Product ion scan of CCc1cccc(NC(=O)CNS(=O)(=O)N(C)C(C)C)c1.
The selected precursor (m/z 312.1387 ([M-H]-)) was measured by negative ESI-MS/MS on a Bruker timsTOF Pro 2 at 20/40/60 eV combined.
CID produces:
S, above 30% of base peak: [239.0497 [C10H11N2O3S-]]
M, 5-30%: [64.9695 [HO2S-]	91.9804 [CH2NO2S-]]
W, below 5%: [120.0817 [C8H10N-]	312.1392 [C14H22N3O3S-]]
CCS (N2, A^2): 181.5
